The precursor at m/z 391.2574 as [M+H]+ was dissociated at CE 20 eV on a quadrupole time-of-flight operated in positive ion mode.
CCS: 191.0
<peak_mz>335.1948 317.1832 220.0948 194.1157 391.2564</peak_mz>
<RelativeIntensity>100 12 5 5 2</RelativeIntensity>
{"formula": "C20H33F3N2O2", "fragments": "335.1948 C16H26F3N2O2+; 317.1832 C16H24F3N2O+; 220.0948 C10H13F3NO+; 194.1157 C9H15F3N+", "rdbe": "4", "smiles": "CC(C)(C)OC1CC(CCNC(=O)N2CCC(C(F)(F)F)C3(CCC3)C2)C1"}
